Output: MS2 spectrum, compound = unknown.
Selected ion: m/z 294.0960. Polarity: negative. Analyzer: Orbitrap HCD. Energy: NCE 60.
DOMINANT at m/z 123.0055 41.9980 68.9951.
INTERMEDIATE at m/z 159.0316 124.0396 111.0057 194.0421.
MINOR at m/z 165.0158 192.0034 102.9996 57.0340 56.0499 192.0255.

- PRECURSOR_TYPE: [M-H]-
- Neutral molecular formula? C12H16F3NO4
- Can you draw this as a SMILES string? CC(C)(C)OC(=O)N1CCC(=O)C(C(=O)C(F)(F)F)C1
